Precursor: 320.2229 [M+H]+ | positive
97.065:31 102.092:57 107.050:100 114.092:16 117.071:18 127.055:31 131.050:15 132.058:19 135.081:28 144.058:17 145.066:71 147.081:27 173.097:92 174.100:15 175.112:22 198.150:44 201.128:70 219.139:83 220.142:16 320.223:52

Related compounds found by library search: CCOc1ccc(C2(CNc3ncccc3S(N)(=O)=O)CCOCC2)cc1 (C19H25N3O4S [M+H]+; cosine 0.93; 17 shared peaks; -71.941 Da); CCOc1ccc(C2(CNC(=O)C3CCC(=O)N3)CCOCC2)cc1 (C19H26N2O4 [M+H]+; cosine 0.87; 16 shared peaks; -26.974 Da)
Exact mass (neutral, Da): 319.2147
Molecular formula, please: C19H29NO3
Assigned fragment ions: 219.139 C14H19O2+, 173.097 C12H13O+, 107.050 C7H7O+
In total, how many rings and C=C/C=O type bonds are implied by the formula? 6
Structure, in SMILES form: C1CC(CNC(=O)CC(C)C)(c2ccc(OCC)cc2)CCO1
Best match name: N-{[4-(4-ethoxyphenyl)oxan-4-yl]methyl}-3-methylbutanamide
MS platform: Bruker timsTOF Pro 2
CE: stepped 20/40/60 eV
CCS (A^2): 182.9
